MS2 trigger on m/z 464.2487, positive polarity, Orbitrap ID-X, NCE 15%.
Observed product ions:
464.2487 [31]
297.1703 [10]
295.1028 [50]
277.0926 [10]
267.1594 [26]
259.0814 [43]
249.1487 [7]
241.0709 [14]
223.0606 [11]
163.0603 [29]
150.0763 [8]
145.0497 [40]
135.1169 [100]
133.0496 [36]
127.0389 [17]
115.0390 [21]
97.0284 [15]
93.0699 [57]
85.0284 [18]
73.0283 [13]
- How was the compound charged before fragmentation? [M+NH4]+
- Identify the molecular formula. C21H34O10
- NP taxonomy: Terpenoids > Monoterpenoids
- Proposed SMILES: CC1(C)C2CC=C(COC3OC(COC4OCC(O)C(O)C4O)C(O)C(O)C3O)C1C2
- Annotated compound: [(1S,5R)-6,6-Dimethylbicyclo[3.1.1]hept-2-en-2-yl]methyl 6-O-alpha-L-arabinopyranosyl-beta-D-glucopyranoside
- Anyone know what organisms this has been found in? Rhodiola sacra, Rhodiola chrysanthemifolia, Rhodiola sachalinensis and 1 more
